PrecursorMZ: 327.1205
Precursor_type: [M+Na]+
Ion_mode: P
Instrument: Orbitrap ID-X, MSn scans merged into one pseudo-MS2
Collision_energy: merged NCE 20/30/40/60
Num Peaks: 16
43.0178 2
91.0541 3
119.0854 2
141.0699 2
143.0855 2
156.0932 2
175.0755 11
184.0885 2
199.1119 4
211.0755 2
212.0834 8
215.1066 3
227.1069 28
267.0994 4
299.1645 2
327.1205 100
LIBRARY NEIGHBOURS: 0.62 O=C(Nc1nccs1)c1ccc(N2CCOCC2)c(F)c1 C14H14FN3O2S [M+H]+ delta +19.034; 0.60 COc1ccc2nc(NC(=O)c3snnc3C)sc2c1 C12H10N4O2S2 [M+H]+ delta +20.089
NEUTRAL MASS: 304.1311
FORMULA: C17H20O5
FRAGMENTS: 267.0994 C15H16NaO3+, 227.1069 C15H15O2+, 212.0834 C14H12O2+, 199.1119 C14H15O+, 175.0755 C11H11O2+
NP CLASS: Terpenoids > Sesquiterpenoids
GROUPS: ester, ketone, furan, epoxide
SMILES: CC(=O)OC1c2c(C)coc2C(=O)C23OC2CCC(C)C13C
NAME: 1,10-Epoxydecompositin
